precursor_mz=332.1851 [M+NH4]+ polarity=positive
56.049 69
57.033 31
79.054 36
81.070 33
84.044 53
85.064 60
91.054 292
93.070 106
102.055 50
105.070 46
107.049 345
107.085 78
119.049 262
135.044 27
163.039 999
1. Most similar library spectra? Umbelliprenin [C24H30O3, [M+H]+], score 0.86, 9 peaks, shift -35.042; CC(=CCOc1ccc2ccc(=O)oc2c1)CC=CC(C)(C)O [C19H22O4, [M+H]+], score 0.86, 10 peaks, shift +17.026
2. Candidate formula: C19H22O4
3. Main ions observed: 163.039 C9H7O3+; 119.049 C8H7O+; 107.085 C8H11+; 105.070 C8H9+; 93.070 C7H9+; 85.064 C5H9O+; 81.070 C6H9+; 79.054 C6H7+
4. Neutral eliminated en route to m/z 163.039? C10H19NO
5. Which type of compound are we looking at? Terpene lactones
6. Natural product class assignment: Shikimates and Phenylpropanoids / Coumarins
7. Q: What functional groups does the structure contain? alcohol, benzene ring
8. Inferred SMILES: O=c1ccc2ccc(OCC=C(C)CC(O)C=C(C)C)cc2o1
9. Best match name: Anisocoumarin h
10. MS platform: Orbitrap ID-X
11. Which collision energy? NCE 60%
